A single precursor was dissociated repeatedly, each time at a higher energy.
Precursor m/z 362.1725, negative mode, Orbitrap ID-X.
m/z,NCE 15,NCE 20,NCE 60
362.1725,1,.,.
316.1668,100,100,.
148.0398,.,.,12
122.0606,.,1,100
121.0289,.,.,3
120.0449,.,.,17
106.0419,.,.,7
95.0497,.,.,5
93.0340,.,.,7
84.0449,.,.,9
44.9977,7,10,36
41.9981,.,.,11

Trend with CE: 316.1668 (C17H22N3O3-) dominant early, 122.0606 (C7H8NO-) dominant late.
1. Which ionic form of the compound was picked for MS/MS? [M+HCOO]-
2. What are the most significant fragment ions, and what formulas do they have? 316.1668 C17H22N3O3-; 148.0398 C8H6NO2-; 122.0606 C7H8NO-; 120.0449 C7H6NO-; 41.9981 CNO-
3. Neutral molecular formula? C17H23N3O3
4. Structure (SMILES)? O=C(NCc1cccc(O)c1)NC1CCN(C(=O)C2CC2)CC1
